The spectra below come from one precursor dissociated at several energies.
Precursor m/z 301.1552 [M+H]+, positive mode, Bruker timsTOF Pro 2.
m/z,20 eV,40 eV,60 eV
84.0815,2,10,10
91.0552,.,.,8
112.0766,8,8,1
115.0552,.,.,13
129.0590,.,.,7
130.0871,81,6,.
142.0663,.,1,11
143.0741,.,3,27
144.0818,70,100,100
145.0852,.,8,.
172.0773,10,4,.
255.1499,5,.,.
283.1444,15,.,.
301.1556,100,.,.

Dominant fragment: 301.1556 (C17H21N2O3+) at low energy, 144.0818 (C10H10N+) at high energy.
Which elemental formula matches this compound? C17H20N2O3. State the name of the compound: 1-[2-(6-methyl-1H-indol-3-yl)acetyl]piperidine-3-carboxylic acid. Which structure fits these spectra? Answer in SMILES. Cc1ccc2c(CC(=O)N3CCCC(C(=O)O)C3)c[nH]c2c1.
